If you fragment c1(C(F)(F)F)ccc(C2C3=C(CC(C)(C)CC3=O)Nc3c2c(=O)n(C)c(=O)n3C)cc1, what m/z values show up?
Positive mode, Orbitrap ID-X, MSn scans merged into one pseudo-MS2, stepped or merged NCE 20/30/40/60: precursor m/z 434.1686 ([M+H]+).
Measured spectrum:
strong (>30%): 288.1343 231.1129
medium (5-30%): 434.1678 175.0502 148.0392 147.0552 203.1180 92.0494
